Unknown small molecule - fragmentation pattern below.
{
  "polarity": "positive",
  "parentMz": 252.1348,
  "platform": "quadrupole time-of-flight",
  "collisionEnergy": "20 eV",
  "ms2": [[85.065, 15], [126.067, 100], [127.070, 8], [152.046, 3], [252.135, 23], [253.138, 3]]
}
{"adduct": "[M+H]+", "precursor_ion": "C12H18N3O3+", "formula": "C12H17N3O3", "rdbe": "6", "groups": "amide, pyrimidine", "smiles": "Cc1cc(NC(=O)CC2CCCCO2)nc(=O)[nH]1"}
